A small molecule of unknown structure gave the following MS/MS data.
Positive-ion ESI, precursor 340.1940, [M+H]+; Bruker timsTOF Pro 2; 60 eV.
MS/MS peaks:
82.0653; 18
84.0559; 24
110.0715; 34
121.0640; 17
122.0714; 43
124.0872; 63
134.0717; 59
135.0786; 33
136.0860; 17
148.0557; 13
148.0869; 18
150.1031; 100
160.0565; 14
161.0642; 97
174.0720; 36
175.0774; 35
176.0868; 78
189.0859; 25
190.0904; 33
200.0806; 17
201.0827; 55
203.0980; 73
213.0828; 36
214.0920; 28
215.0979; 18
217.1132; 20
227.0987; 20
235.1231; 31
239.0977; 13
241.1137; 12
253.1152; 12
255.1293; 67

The [M+H]+ assignment implies a neutral mass of 340.1940 - 1.0073 = 339.1867 Da.
How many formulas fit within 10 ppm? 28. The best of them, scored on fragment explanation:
C18H29NO3S -0.3 ppm, 88%
C19H22FN5 +2.4 ppm, 93%
C12H30N5O2PS +2.8 ppm, 78%
C14H25N7OS +7.6 ppm, 80%
Assigning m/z 136.0860 as C7H10N3+ works for C19H22FN5; the same peak has no subformula in C18H29NO3S.
Chosen: C19H22FN5. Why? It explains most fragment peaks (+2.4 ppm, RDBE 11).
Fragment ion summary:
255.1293 C16H16FN2+, loss of C3H7N3
203.0980 C12H12FN2+, loss of C7H11N3
201.0827 C12H10FN2+, loss of C7H13N3
176.0868 C11H11FN+, loss of C8H12N4
161.0642 C10H8FN+, loss of C9H15N4
150.1031 C8H12N3+, loss of C11H11FN2
134.0717 C7H8N3+, loss of C12H15FN2
124.0872 C6H10N3+, loss of C13H13FN2
122.0714 C6H8N3+, loss of C13H15FN2
These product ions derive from Cc1nc2ccc(F)cc2c(N2CCC(c3nncn3C)CC2)c1C, molecular formula C19H22FN5.
